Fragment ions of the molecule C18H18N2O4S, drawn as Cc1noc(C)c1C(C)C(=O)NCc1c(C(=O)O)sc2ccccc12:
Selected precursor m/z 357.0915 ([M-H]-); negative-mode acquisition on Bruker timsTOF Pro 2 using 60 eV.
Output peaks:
162.038:45 "C9H8NS-",135.026:115 "C8H7S-",133.012:1000 "C8H5S-",124.076:21 "C7H10NO-"
122.060:23 "C7H8NO-",106.066:48 "C7H8N-",83.051:145,80.051:22 "C5H6N-"
CCS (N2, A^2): 186.1
